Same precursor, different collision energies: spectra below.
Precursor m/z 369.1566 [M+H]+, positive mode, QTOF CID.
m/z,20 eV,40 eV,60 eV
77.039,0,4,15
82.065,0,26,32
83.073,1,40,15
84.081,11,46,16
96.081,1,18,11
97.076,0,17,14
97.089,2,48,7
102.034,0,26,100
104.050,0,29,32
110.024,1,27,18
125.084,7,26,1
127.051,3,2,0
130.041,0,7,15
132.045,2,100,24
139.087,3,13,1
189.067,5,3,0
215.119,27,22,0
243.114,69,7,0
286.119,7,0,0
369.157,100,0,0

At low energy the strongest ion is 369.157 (C19H21N4O4+), but at high energy 102.034 (C7H4N+) outgrows it.
Label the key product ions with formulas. 243.114 C14H15N2O2+; 215.119 C13H15N2O+; 139.087 C7H11N2O+; 132.045 C8H6NO+; 110.024 C5H4NO2+; 104.050 C7H6N+; 102.034 C7H4N+; 97.089 C6H11N+. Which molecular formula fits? C19H20N4O4. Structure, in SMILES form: C(Oc1ccc(C#N)cc1)C(=O)N1CCC(NC(=O)c2cc(C)on2)CC1.
